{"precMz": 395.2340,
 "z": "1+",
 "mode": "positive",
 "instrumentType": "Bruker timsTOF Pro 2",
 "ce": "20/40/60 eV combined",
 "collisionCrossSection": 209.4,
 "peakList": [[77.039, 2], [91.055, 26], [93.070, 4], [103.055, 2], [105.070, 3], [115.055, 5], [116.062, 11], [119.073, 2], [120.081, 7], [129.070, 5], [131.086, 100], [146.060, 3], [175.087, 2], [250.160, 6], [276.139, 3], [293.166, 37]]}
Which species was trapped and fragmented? [M+H]+. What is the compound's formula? C24H30N2O3. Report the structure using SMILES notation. O=C(NCc1ccc(COC2CCOCC2)cc1)NCc1ccc(C2CC2)cc1. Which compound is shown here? 1-[(4-cyclopropylphenyl)methyl]-3-({4-[(oxan-4-yloxy)methyl]phenyl}methyl)urea.
